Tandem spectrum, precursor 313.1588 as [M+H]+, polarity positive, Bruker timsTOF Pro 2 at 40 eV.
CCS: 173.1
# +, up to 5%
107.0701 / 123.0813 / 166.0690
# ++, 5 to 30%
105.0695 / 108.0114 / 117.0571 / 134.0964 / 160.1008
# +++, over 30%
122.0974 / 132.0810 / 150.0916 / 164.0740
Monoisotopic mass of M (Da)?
312.1508
Suggest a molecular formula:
C15H24N2O3S
Contained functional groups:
amide, sulfonamide, benzene ring
Best-matching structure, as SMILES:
CCCCS(=O)(=O)N(C)CC(=O)Nc1c(C)cccc1C
